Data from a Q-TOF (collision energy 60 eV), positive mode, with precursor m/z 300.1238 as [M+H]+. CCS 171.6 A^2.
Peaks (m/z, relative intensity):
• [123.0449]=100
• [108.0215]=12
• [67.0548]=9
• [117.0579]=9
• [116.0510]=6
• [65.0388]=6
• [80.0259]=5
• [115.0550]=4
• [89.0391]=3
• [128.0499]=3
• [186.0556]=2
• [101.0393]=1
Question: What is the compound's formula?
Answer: C17H17NO4
Question: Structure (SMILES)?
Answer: c1cc(C(=O)OC)cc2c1N(C(=O)c1ccc(CC)o1)CC2
Question: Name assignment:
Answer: methyl 1-(5-ethylfuran-2-carbonyl)-2,3-dihydro-1H-indole-5-carboxylate
